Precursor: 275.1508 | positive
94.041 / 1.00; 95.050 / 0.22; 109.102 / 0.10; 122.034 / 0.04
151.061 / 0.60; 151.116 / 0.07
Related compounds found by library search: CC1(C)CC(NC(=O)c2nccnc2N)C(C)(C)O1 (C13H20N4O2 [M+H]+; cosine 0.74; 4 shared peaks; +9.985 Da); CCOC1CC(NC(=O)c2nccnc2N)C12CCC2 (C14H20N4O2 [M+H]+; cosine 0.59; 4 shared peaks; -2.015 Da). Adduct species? [M+H-H2O]+. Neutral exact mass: 292.1535. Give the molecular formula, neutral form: C14H20N4O3. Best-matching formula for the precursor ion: C14H19N4O2+. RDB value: 7. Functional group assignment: carboxylic acid; amide. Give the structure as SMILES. C(=O)(O)C(CNC(=O)c1nccnc1N)C1CCCCC1. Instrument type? Bruker timsTOF Pro 2. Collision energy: 40 eV. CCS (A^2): 167.9.
